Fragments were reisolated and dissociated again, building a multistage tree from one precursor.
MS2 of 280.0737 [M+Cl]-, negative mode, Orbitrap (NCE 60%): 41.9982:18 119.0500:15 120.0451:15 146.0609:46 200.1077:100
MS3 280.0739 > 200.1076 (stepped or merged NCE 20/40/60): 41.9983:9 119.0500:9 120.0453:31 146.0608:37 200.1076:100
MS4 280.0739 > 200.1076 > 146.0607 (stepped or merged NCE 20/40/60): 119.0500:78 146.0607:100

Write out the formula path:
C14H15ClNO3- -(CHClO2)-> C13H14NO- -(C4H6)-> C9H8NO-
Formula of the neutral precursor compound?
C14H15NO3
Canonical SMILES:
O=C(O)c1cccc(C(=O)NC2CC=CCC2)c1
